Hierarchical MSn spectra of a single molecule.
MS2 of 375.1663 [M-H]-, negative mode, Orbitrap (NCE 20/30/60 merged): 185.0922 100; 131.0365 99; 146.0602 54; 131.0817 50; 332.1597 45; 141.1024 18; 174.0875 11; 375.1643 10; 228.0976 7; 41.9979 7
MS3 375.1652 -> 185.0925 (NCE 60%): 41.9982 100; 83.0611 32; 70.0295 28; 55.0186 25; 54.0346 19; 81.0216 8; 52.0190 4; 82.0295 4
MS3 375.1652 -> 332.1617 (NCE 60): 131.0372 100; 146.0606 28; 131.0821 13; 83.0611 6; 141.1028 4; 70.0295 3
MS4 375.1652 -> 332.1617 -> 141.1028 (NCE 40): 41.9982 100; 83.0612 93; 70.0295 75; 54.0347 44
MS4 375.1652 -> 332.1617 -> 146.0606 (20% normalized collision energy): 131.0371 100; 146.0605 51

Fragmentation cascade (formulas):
C18H23N4O5- -(C10H10N2O2)-> C8H13N2O3-
C18H23N4O5- -(CHNO)-> C17H22N3O4- -(C10H9NO3)-> C7H13N2O-
C18H23N4O5- -(CHNO)-> C17H22N3O4- -(C8H14N2O3)-> C9H8NO-
1. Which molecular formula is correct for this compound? C18H24N4O5
2. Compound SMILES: COc1cccc2ccn(CCC(=O)NC(CCCNC(N)=O)C(=O)O)c12
